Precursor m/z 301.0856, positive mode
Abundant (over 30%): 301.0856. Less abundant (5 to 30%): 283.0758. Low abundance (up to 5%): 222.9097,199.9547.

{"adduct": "[M+H-H2O]+", "formula": "C20H14O4", "precursor_ion": "C20H13O3+", "neutral_losses": "H2O (water) to 283.0758", "class": "Benzophenones", "groups": "carboxylic acid, ketone, phenol, benzene ring", "name": "Fendizoic acid", "smiles": "O=C(O)c1ccccc1C(=O)c1ccc(O)c(-c2ccccc2)c1", "instrument": "Orbitrap ID-X", "collision_energy": "NCE 20"}
